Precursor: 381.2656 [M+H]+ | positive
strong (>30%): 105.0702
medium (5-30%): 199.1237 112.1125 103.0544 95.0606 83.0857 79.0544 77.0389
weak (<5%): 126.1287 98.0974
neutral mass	380.2576
candidate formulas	C23H32N4O (+1.9 ppm), C21H37N2O2P (-2.5 ppm), C13H33FN10S (-2.9 ppm), C20H38F2O2S (+6.0 ppm); 28 CHNOPSFCl formulas within 10 ppm
formula	C23H32N4O
diagnostic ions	77.0389 = phenyl
rdbe	10
smiles	CC(C(=O)NC1CCCCC1)N1CCc2c(ncn2CCc2ccccc2)C1
instrument	Bruker timsTOF Pro 2
collision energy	60 eV
ccs	196.3
